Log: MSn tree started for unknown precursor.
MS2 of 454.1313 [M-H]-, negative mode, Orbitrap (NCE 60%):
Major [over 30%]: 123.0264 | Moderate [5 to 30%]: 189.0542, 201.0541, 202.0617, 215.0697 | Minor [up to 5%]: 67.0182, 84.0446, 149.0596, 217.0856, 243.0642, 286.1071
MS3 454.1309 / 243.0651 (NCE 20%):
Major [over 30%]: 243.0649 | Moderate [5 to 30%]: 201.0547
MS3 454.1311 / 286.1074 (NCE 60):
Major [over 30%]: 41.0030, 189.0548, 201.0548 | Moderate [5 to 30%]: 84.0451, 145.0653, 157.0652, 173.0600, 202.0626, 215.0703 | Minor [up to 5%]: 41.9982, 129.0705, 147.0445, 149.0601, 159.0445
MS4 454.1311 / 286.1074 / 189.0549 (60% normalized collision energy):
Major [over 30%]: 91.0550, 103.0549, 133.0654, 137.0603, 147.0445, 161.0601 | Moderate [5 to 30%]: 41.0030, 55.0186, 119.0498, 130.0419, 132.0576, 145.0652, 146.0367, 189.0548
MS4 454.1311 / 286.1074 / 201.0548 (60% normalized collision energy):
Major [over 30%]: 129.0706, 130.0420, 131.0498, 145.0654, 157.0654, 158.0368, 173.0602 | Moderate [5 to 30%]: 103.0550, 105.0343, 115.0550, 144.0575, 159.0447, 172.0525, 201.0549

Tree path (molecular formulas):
C24H24NO6S-, minus C10H13NO2S gives C14H11O4-
C24H24NO6S-, minus C8H8O2S gives C16H16NO4-, minus C5H7NO gives C11H9O3-
C24H24NO6S-, minus C8H8O2S gives C16H16NO4-, minus C4H7NO gives C12H9O3-
FORMULA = C24H25NO6S
CLASS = Carboxylic acids and derivatives
SMILES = Cc1c(CCC(=O)NC(CSCc2ccccc2)C(=O)O)c(=O)oc2c(C)c(O)ccc12
NAME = EiM07-29140
